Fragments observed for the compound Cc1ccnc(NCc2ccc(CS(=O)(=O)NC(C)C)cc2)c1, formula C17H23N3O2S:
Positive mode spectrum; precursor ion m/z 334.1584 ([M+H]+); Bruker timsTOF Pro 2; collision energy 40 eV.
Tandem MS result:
[212.131,19.5] [C14H16N2+] [211.124,31.6] [C14H15N2+] [167.017,14.6] [C8H7O2S+] [121.077,9.0] [C7H9N2+] [120.057,7.9] [119.051,14.7] [108.069,100.0] [C6H8N2+] [105.071,72.6] [C8H9+] [104.063,89.5] [C8H8+] [103.055,16.7] [C8H7+] [91.056,26.5] [C7H7+] [77.040,7.2] [C6H5+]
Ion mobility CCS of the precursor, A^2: 178.6
